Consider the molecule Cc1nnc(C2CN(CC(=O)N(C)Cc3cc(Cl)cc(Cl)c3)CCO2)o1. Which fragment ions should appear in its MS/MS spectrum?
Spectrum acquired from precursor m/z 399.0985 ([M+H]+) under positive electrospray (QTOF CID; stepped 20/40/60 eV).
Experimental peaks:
182.0928;999 = C8H12N3O2+, 98.0605;674 = C5H8NO+, 399.0993;549 = C17H21Cl2N4O3+, 111.0557;259 = C5H7N2O+, 315.0669;78 = C14H17Cl2N2O2+, 158.9767;41 = C7H5Cl2+
Collision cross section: 194.9
